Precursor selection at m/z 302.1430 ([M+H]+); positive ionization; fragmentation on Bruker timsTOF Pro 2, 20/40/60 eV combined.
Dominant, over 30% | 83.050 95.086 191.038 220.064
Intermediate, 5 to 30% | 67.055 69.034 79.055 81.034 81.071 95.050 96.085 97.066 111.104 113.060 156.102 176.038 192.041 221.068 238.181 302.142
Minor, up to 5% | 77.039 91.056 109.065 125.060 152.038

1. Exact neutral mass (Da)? 301.1348
2. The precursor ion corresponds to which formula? C14H24NO4S+
3. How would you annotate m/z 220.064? C8H14NO4S+
4. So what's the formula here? C14H23NO4S
5. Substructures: sulfonamide
6. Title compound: rac-1-{[(3aR,6aR)-hexahydrofuro[2,3-c]furan-2-yl]methanesulfonyl}-4,5-dimethyl-1,2,3,6-tetrahydropyridine
7. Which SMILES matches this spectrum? S(=O)(=O)(CC1CC2COCC2O1)N1CCC(C)=C(C)C1
